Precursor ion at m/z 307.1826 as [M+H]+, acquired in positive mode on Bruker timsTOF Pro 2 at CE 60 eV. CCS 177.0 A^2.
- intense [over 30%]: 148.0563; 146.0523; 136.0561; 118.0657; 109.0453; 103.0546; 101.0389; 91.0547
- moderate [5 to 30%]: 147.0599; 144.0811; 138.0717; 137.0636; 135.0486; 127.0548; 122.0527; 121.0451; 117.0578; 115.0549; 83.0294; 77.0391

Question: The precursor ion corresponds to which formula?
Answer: C17H24FN2O2+
Question: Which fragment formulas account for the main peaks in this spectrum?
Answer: 148.0563 C9H7FN+, 146.0523 C10H7F+, 136.0561 C8H7FN+, 121.0451 C8H6F+, 109.0453 C7H6F+, 103.0546 C8H7+, 101.0389 C8H5+, 91.0547 C7H7+
Question: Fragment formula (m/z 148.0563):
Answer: C9H7FN+
Question: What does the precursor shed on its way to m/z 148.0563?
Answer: C8H17NO2
Question: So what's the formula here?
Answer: C17H23FN2O2
Question: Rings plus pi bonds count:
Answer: 7
Question: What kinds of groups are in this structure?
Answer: urea; benzene ring; morpholine; aryl fluoride
Question: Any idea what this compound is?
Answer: N-(2-cyclobutylethyl)-2-(3-fluorophenyl)morpholine-4-carboxamide
Question: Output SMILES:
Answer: O=C(NCCC1CCC1)N1CCOC(c2cccc(F)c2)C1
